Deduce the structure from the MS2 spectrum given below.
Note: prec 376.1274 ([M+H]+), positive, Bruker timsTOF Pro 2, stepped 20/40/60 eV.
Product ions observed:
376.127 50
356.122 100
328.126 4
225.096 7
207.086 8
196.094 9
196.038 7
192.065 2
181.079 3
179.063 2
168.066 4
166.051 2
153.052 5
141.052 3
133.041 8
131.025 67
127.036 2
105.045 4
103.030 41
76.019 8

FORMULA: C19H16F3N3O2
NAME: 3-{5-methyl-2-[3-(trifluoromethyl)phenyl]morpholine-4-carbonyl}pyridine-4-carbonitrile
SMILES: CC1COC(c2cccc(C(F)(F)F)c2)CN1C(=O)c1cnccc1C#N
